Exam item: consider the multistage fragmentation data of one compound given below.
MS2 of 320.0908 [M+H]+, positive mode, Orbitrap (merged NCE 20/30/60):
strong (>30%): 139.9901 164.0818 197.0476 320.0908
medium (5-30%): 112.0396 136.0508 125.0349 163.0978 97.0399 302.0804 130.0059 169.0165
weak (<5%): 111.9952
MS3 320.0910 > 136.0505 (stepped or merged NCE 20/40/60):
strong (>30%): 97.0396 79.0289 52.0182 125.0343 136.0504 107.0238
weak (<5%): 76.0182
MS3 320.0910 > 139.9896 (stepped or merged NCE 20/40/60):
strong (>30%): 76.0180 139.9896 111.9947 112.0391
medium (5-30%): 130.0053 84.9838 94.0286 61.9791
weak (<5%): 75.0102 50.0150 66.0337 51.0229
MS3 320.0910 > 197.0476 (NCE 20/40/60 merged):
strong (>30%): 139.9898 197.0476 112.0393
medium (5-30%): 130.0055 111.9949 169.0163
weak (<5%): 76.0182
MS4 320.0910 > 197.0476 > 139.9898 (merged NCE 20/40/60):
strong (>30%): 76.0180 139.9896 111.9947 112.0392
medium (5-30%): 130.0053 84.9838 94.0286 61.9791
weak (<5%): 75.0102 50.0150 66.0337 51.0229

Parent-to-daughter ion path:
C14H15ClN5O2+ -(C8H9ClN2O)-> C6H6N3O+
C14H15ClN5O2+ -(C8H12N4O)-> C6H3ClNO+
C14H15ClN5O2+ -(C5H5N3O)-> C9H10ClN2O+ -(C3H7N)-> C6H3ClNO+
{"formula": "C14H14ClN5O2", "smiles": "O=C(NCCCNC(=O)c1cccnc1Cl)c1cnccn1"}
